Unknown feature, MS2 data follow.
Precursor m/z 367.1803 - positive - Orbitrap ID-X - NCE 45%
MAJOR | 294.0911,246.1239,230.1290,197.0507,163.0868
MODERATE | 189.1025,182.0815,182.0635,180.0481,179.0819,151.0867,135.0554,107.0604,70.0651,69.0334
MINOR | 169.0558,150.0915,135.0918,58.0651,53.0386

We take [M+H]+, so the intact neutral weighs 367.1803 - 1.0073 = 366.1730 Da.
Against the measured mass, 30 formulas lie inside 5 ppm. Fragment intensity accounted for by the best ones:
C17H26N4O3S +1.3 ppm, 100%
C12H21F3N8O2 -2.5 ppm, 83%
C11H27N8O2PS +4.1 ppm, 88%
Formula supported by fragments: C17H26N4O3S, +1.3 ppm, RDBE 7.
The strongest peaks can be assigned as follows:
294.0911 C13H16N3O3S+, loss of C4H11N
230.1290 C13H16N3O+, loss of C4H11NO2S
197.0507 C9H11NO2S+, loss of C8H16N3O
169.0558 C8H11NOS+, loss of C9H16N3O2
70.0651 C4H8N+, loss of C13H19N3O3S
Possible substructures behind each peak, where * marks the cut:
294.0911 *S(=O)(=O)c1c(-c2nc(C3CC3)no2)c(C)n(CC)c1C
230.1290 *c1c(-c2nc(C3CC3)no2)c(C)n(CC)c1C
70.0651 *NCC(C)C
Solution: 4-(3-CYCLOPROPYL-1,2,4-OXADIAZOL-5-YL)-1-ETHYL-2,5-DIMETHYL-N-(2-METHYLPROPYL)-1H-PYRROLE-3-SULFONAMIDE (C17H26N4O3S), SMILES C1CC1c1noc(-c2c(S(=O)(=O)NCC(C)C)c(C)n(CC)c2C)n1.
